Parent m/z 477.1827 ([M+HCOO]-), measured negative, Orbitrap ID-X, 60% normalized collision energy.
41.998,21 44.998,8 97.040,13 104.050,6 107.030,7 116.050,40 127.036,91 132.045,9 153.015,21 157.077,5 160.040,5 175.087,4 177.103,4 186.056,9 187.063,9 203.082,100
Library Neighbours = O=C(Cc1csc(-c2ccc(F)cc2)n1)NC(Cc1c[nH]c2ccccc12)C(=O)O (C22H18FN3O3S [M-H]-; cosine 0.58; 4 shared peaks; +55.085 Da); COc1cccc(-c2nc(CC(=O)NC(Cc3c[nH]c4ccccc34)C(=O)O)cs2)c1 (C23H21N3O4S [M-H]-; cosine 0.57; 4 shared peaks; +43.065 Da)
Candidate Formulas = C20H39Cl2FS2 (-2.2 ppm), C20H31Cl2FN4O (-3.2 ppm), C17H33FO9S (+3.6 ppm), C23H26F2N2O4 (-3.6 ppm); 83 CHNOPSFCl formulas within 5 ppm
Formula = C23H26F2N2O4
Fragments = 203.082 C11H11N2O2-; 186.056 C11H8NO2-; 132.045 C8H6NO-; 116.050 C8H6N-; 107.030 C7H4F-; 97.040 C4H5N2O-; 44.998 CHO2-; 41.998 CNO-
Rdbe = 11
Class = Carboxylic acids and derivatives / Amino acids, peptides, and analogues
Smiles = Fc1cc(F)cc(CC(=O)NC(C)C(=O)NC(C(=O)OC(C)(C)C)c2ccccc2)c1
Name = dapt
